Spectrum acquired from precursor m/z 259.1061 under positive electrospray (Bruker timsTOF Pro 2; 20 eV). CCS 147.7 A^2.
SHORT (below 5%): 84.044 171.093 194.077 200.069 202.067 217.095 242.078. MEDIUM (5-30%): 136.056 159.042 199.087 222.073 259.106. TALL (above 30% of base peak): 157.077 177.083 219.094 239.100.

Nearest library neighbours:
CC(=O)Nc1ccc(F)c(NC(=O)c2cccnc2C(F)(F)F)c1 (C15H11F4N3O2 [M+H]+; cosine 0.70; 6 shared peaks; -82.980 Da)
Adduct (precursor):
[M+H]+
Formulas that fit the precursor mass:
C12H13F3N2O (+3.2 ppm), C9H20ClFN2OS (+7.5 ppm), C15H12F2N2 (+7.6 ppm), C8H20FN2O2PS (+8.2 ppm); 24 CHNOPSFCl formulas within 10 ppm
What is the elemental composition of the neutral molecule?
C12H13F3N2O
Write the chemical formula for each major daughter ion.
239.100 C12H13F2N2O+; 222.073 C12H10F2NO+; 219.094 C12H12FN2O+; 199.087 C12H11N2O+; 136.056 C8H7FN+
Which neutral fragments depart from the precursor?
FH (hydrogen fluoride) to 239.100
Annotated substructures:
lactam; primary amine; benzene ring; trifluoromethyl
Which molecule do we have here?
4-amino-1-{[2-(trifluoromethyl)phenyl]methyl}pyrrolidin-2-one
Write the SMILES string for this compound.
c1(CN2CC(N)CC2=O)ccccc1C(F)(F)F
